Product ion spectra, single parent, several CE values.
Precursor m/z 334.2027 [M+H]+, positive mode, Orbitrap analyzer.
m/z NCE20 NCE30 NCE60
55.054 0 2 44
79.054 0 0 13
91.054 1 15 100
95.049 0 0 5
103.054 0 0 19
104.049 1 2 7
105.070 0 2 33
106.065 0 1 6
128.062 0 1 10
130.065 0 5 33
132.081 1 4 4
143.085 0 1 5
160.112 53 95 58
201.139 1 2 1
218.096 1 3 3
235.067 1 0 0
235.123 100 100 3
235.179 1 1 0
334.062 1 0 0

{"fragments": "160.112 C11H14N+, 130.065 C9H8N+, 128.062 C10H8+, 105.070 C8H9+, 103.054 C8H7+, 91.054 C7H7+, 79.054 C6H7+, 55.054 C4H7+", "formula": "C20H23N5", "smiles": "CCC(C)(N=Cc1ccccc1)c1nnnn1-c1c(C)cccc1C"}
